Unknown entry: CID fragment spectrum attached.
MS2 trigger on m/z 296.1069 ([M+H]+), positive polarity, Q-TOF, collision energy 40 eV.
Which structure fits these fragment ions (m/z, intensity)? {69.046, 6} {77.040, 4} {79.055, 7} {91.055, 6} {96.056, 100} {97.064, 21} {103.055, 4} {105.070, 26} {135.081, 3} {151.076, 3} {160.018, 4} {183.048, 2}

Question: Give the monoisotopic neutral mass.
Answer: 295.0991
Question: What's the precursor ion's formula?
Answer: C13H18N3O3S+
Question: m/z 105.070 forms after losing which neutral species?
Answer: C5H9N3O3S
Question: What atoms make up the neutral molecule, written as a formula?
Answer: C13H17N3O3S
Question: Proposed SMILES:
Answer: COc1c(C)cc(S(=O)(=O)Nc2ccnn2C)cc1C
